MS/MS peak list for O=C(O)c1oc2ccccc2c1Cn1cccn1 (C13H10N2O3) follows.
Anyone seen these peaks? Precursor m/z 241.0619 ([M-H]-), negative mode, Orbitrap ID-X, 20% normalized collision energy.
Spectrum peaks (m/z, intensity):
pic 67.0300 intensité 3.6 = C3H3N2-
pic 169.0658 intensité 9.8
pic 170.0610 intensité 10.2
pic 197.0717 intensité 100.0 = C12H9N2O-
